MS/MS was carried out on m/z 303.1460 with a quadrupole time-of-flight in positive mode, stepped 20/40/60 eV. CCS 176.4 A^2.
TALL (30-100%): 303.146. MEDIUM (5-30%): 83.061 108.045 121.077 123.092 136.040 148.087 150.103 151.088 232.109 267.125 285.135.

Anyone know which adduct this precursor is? [M+H]+. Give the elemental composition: C15H18N4O3. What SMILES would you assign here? c1c(C(=O)NC2CCOC2c2nccn2C)cc(O)nc1C.
